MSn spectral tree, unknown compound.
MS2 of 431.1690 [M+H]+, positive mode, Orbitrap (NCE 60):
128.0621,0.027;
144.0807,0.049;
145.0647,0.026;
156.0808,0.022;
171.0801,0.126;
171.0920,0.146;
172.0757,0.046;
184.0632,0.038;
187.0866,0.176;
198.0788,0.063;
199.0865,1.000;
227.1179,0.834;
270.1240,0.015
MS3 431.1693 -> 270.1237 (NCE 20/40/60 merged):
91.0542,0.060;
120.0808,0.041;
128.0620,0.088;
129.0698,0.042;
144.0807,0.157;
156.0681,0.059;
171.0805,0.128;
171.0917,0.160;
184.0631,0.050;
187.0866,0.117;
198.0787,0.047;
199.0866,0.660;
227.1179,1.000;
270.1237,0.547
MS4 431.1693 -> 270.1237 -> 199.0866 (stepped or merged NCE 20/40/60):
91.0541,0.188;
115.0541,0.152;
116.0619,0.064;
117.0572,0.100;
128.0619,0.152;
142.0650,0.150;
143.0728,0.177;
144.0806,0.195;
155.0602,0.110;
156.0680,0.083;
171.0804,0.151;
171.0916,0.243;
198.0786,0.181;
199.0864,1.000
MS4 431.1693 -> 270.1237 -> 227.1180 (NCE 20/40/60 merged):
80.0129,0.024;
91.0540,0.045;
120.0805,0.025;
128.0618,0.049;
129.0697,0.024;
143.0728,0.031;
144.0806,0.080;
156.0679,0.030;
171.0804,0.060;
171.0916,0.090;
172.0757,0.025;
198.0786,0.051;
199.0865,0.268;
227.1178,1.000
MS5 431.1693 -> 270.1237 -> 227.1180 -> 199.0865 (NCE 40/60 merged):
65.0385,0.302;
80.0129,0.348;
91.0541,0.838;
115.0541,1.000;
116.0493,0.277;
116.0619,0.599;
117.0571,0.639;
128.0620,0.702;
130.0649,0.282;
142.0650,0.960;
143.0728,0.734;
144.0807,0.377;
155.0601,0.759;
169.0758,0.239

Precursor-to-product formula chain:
C22H22F3N4O2+ -(C7H6F3N)-> C15H16N3O2+ -(C3H5NO)-> C12H11N2O+
C22H22F3N4O2+ -(C7H6F3N)-> C15H16N3O2+ -(CHNO)-> C14H15N2O+ -(C2H4)-> C12H11N2O+
Best-fit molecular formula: C22H21F3N4O2. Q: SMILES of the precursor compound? Cc1ccc(-c2ccc(=O)n(CCCNC(=O)Nc3cccc(C(F)(F)F)c3)n2)cc1.
